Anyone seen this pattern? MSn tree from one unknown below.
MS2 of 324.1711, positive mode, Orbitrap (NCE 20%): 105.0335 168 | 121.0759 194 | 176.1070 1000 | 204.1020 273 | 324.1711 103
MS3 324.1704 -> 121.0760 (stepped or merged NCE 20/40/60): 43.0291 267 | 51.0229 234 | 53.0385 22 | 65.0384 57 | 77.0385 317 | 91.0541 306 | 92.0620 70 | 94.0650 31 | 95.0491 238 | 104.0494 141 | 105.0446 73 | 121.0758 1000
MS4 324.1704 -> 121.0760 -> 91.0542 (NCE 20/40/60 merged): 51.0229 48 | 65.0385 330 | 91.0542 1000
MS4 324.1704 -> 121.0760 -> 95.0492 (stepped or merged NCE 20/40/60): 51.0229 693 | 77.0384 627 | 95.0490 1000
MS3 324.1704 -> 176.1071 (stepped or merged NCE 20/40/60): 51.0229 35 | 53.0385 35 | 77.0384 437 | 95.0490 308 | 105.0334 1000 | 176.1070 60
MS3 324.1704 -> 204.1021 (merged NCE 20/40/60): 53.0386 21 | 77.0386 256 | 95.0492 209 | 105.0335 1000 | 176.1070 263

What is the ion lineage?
C19H22N3O2+ -(C12H13NO2)-> C7H9N2+ -(H2N2)-> C7H7+
C19H22N3O2+ -(C8H8N2O)-> C11H14NO+
C19H22N3O2+ -(C7H8N2)-> C12H14NO2+
1. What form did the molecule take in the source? [M+H]+
2. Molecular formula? C19H21N3O2
3. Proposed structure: CC(C)C(NC(=O)c1ccccc1)C(=O)NN=Cc1ccccc1
